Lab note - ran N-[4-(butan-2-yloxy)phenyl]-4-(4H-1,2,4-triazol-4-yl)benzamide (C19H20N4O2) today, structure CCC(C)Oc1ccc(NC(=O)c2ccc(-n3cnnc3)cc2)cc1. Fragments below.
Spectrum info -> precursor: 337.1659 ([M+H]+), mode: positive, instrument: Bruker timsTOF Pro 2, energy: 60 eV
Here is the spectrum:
281.1036=32 C15H13N4O2+ / 183.0687=32 / 172.0510=25 C9H6N3O+ / 167.0737=26 C12H9N+ / 145.0641=999 C10H9O+ / 118.0519=48 / 117.0458=29 / 109.0527=23 / 104.0261=76 / 91.0429=38 C6H5N+ / 90.0342=20 C6H4N+ / 76.0316=61 C6H4+
CCS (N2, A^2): 202.5
